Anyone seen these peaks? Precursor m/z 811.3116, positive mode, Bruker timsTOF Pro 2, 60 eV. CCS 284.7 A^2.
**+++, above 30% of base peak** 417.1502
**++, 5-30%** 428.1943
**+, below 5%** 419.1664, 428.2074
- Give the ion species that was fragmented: [2M+Na]+
- Top-ranked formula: C22H20F2N4O
- Give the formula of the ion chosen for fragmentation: C44H40F4N8NaO2+
- Assign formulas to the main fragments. 417.1502 C22H20F2N4NaO+
